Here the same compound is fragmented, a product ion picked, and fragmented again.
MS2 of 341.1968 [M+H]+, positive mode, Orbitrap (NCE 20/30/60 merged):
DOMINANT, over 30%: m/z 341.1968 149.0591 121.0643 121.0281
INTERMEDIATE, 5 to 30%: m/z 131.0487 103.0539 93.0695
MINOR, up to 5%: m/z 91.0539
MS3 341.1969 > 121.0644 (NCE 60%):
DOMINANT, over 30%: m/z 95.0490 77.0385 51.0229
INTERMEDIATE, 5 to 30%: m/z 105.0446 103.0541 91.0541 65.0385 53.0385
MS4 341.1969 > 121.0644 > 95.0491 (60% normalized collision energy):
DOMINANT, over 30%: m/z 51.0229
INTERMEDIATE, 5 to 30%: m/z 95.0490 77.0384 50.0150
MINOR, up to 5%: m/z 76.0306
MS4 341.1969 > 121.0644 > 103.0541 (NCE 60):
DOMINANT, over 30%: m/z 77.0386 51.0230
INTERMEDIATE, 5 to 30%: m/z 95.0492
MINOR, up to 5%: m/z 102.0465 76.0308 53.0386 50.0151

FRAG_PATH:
C19H25N4O2+ -(C11H16N4O)-> C8H9O+ -(C2H2)-> C6H7O+
C19H25N4O2+ -(C11H16N4O)-> C8H9O+ -(H2O)-> C8H7+
Formula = C19H24N4O2
Smiles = CCOc1ccccc1C(=O)N1CCC(c2nc(C3CC3)n[nH]2)CC1
Name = 4-(5-CYCLOPROPYL-4H-1,2,4-TRIAZOL-3-YL)-1-(2-ETHOXYBENZOYL)PIPERIDINE
